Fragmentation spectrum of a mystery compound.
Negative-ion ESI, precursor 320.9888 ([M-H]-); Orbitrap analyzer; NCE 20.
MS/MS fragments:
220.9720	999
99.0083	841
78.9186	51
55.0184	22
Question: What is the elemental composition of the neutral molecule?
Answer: C13H11BrN2O3
Question: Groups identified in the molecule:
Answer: carboxylic acid; amide; benzene ring; pyridine; aryl bromide
Question: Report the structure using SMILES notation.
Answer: c1ccc2c(Br)ccc(NC(=O)CCC(=O)O)c2n1
Question: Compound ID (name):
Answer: 4-[(5-bromo-8-quinolinyl)amino]-4-oxobutanoic acid
